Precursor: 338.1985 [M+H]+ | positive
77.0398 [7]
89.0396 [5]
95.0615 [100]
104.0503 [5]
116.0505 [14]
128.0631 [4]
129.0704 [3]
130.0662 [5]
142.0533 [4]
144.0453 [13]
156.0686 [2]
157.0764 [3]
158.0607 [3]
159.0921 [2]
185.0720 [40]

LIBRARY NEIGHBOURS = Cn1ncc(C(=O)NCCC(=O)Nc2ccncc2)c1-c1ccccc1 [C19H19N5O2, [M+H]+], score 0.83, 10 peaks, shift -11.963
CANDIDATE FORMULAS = C19H23N5O (+2.9 ppm), C19H31NS2 (+4.2 ppm), C15H29ClFN3O2 (-6.0 ppm); 22 CHNOPSFCl formulas within 10 ppm
FORMULA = C19H23N5O
FRAGMENTS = 185.0720 C11H9N2O+, 95.0615 C5H7N2+, 77.0398 C6H5+
RDBE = 11
SMILES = Cc1nn(-c2ccccc2)cc1C(=O)N(Cc1cnn(C)c1)C(C)C
INSTRUMENT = Bruker timsTOF Pro 2
COLLISION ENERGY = 60 eV
CCS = 183.5
